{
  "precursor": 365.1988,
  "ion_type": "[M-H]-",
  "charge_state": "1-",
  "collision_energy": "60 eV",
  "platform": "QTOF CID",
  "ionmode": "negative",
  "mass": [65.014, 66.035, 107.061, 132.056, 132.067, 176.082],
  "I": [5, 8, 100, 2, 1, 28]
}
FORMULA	C21H26N4O2
SMILES	CC(C)(C(=O)N1CCN(C(=O)c2cc(C3CC3)[nH]n2)CC1)c1ccccc1
